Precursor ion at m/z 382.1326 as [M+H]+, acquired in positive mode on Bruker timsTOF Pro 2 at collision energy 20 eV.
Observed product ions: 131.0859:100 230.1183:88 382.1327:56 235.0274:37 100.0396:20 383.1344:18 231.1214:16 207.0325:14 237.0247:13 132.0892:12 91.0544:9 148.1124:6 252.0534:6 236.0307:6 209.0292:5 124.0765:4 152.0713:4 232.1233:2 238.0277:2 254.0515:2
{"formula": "C21H20ClN3O2", "groups": "amide, benzene ring, aryl chloride", "smiles": "O=C(CCc1nc(-c2ccc(Cl)cc2)no1)N1CCC1Cc1ccccc1", "name": "1-(2-benzylazetidin-1-yl)-3-[3-(4-chlorophenyl)-1,2,4-oxadiazol-5-yl]propan-1-one"}
